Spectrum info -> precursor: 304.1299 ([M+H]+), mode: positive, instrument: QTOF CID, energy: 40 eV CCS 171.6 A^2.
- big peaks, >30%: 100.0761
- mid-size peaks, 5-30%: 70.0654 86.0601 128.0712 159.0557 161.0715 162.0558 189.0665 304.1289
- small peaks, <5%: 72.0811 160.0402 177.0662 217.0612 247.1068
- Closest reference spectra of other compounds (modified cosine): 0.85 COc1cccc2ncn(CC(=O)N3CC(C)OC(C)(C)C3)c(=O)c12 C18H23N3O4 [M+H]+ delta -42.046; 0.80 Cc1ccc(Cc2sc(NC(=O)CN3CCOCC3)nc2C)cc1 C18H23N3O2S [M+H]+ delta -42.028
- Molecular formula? C15H17N3O4
- Precursor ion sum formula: C15H18N3O4+
- Which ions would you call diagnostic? 100.0761 = methylene-morpholinium
- Name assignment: 7-methoxy-3-[2-(morpholin-4-yl)-2-oxoethyl]-3,4-dihydroquinazolin-4-one
- 2D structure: COc1ccc2c(=O)n(CC(=O)N3CCOCC3)cnc2c1
